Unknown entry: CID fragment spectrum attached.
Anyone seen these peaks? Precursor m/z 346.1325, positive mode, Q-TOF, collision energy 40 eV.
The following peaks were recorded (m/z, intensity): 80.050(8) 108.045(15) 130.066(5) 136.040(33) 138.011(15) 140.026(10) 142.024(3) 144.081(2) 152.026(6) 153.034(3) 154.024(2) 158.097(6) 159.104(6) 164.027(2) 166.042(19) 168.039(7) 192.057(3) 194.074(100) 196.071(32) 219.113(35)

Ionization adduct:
[M+H]+
Which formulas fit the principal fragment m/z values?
219.113 C12H15N2O2+, 194.074 C11H13ClN+, 166.042 C9H9ClN+, 140.026 C7H7ClN+, 138.011 C7H5ClN+, 136.040 C7H6NO2+, 108.045 C6H6NO+, 80.050 C5H6N+
The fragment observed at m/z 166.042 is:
C9H9ClN+
Molecular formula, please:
C18H20ClN3O2
Key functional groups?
amide; aniline nitrogen; benzene ring; pyridine; piperidine; aryl chloride
Structure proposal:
Cn1ccc(C(=O)NC2CCCN(c3ccccc3Cl)C2)cc1=O
